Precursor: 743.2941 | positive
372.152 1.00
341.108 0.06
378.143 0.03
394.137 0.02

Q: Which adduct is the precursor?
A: [2M+H]+
Q: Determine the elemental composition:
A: C20H19F2N3O2
Q: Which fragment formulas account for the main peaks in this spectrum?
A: 372.152 C20H20F2N3O2+
Q: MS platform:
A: Bruker timsTOF Pro 2
Q: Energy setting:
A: 20 eV
Q: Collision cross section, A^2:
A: 255.7
